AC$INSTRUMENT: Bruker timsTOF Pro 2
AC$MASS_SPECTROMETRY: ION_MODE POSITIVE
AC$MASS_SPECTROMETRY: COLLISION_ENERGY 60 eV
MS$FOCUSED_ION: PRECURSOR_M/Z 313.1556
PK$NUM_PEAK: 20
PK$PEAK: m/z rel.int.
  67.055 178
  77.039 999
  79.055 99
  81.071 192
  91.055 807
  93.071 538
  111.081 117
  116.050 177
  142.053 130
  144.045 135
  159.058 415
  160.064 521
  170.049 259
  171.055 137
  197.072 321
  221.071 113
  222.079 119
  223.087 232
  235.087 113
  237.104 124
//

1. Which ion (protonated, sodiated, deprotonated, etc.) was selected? [M+H]+
2. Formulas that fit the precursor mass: C18H20N2O3 (+3.0 ppm), C10H24N4O5S (+5.1 ppm), C13H21ClN6O (+5.7 ppm), C12H21N6O2P (+6.3 ppm), C13H26F2N2S2 (-7.1 ppm); 36 CHNOPSFCl formulas within 10 ppm
3. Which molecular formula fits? C18H20N2O3
4. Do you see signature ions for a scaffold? 77.039 = phenyl
5. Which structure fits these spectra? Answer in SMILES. COc1ccc(NC(=O)C2(C)CC3CCC2O3)c2ncccc12
